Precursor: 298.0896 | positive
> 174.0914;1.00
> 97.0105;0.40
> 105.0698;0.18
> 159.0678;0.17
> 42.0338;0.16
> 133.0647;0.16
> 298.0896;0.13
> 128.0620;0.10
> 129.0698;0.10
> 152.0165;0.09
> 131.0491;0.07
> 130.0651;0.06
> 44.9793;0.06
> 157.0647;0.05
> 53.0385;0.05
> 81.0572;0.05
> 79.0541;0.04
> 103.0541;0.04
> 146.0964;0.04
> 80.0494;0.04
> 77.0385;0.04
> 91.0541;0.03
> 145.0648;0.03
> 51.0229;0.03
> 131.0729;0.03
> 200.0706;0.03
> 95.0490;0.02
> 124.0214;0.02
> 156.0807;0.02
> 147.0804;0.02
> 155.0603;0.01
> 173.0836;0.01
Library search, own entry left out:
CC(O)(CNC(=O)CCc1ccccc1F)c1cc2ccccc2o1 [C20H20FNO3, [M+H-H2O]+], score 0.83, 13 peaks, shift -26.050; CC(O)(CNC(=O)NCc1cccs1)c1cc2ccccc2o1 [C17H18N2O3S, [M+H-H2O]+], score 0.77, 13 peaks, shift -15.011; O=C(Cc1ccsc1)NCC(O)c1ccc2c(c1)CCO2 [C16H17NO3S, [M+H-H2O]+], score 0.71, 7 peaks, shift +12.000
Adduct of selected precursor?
[M+H-H2O]+
Predicted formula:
C17H17NO3S
PRECURSOR_FORMULA:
C17H16NO2S+
Resolved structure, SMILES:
CC(O)(CNC(=O)Cc1ccsc1)c1cc2ccccc2o1
Instrument:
Orbitrap ID-X, MSn scans merged into one pseudo-MS2
Collision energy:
NCE 20/30/40/60 merged
